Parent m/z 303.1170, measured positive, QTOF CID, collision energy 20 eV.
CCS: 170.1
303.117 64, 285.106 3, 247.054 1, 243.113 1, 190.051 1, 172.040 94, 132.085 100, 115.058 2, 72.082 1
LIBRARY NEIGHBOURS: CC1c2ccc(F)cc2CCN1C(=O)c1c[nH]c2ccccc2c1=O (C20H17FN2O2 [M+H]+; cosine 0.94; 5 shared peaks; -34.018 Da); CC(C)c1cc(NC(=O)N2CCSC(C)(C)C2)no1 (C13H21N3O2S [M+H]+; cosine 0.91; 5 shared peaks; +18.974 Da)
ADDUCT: [M+H]+
CANDIDATE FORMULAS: C10H24Cl2N4S (-0.5 ppm), C16H15F5 (+1.1 ppm), C16H18N2O2S (+2.7 ppm); 48 CHNOPSFCl formulas within 10 ppm
FORMULA: C16H18N2O2S
FRAGMENTS: 285.106 C16H17N2OS+, 172.040 C10H6NO2+, 132.085 C6H14NS+
GROUPS: amide; thioether; benzene ring; pyridine
NAME: 3-(2,2-dimethylthiomorpholine-4-carbonyl)-1,4-dihydroquinolin-4-one
SMILES: CC1(C)CN(C(=O)c2c[nH]c3ccccc3c2=O)CCS1
